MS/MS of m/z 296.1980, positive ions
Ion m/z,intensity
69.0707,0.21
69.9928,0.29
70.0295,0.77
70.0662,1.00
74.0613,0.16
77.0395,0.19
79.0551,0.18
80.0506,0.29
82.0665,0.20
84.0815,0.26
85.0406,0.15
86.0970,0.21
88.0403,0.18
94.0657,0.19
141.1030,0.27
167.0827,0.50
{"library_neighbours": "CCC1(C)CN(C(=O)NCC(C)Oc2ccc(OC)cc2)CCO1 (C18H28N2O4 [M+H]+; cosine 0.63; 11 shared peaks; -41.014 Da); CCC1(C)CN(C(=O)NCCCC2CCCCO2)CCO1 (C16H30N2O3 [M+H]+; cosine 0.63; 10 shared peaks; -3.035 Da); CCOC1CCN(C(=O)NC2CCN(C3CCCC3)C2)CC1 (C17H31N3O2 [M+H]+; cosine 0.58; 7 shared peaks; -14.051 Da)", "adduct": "[M+H]+", "candidate_formulas": "C15H25N3O3 (+3.8 ppm), C15H25F4N (-5.4 ppm), C20H25NO (-9.8 ppm); 15 CHNOPSFCl formulas within 10 ppm", "formula": "C15H25N3O3", "smiles": "c1(NC(=O)N2CCOC(C)(CC)C2)cc(C(C)(C)C)on1", "instrument": "Bruker timsTOF Pro 2", "collision_energy": "60 eV"}
